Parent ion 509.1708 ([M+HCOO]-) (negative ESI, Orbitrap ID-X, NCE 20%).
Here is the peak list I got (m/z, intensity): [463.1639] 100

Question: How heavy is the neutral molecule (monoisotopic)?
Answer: 464.1728
Question: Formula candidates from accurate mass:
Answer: C24H25ClN6O2 (-0.3 ppm), C18H26F2N4O8 (+1.6 ppm), C29H24N2O4 (-2.2 ppm), C19H33ClF4N2S2 (+3.5 ppm), C22H24ClF3N6 (+4.9 ppm); 133 CHNOPSFCl formulas within 5 ppm
Question: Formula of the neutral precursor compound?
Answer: C24H25ClN6O2
Question: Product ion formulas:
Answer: 463.1639 C24H24ClN6O2-
Question: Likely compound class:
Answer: Organoheterocyclic compounds > Diazinanes > Piperazines
Question: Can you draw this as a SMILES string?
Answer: Clc1cnc(Nc2ccc(N3CCN(C)CC3)cc2)nc1Oc1cccc(NC(=O)C=C)c1
